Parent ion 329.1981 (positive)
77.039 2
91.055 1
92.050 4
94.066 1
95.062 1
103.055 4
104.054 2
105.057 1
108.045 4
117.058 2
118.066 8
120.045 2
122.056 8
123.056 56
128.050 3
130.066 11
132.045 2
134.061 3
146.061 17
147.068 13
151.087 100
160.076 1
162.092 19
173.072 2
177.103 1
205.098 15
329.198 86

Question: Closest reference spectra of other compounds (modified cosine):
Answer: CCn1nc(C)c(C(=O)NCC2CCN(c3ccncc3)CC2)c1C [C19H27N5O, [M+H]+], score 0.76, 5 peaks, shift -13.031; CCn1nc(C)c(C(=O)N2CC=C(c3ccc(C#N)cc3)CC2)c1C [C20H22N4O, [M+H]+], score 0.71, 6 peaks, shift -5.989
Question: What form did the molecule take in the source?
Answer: [M+H]+
Question: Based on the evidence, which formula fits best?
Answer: C18H24N4O2
Question: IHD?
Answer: 9
Question: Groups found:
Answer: amide, methoxy, pyridine, pyrrolidine, pyrazole
Question: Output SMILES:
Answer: O=C(c1c(C)nn(CC)c1C)N1CCC(c2cccnc2OC)C1
Question: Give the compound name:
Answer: 3-[1-(1-ethyl-3,5-dimethyl-1H-pyrazole-4-carbonyl)pyrrolidin-3-yl]-2-methoxypyridine
Question: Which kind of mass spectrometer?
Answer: Bruker timsTOF Pro 2
Question: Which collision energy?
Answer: stepped 20/40/60 eV
Question: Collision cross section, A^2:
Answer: 181.5
